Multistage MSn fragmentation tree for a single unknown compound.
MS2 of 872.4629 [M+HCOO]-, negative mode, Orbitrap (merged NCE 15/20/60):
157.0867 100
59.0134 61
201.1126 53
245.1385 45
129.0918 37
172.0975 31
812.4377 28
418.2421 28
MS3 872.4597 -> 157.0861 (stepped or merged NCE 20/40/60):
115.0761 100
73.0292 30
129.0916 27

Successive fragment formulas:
C43H70NO17- -(C35H57NO14)-> C8H13O3-
{"formula": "C42H69NO15", "class": "Carbohydrates and carbohydrate conjugates", "smiles": "O1C(OC2C(C)OC(OC3C(CC=O)CC(C)C(O)C=CC=CCC(C)OC(=O)CC(OC(C)=O)C3OC)C(O)C2N(C)C)CC(C)(O)C(OC(=O)CC(C)C)C1C", "name": "josamycin"}
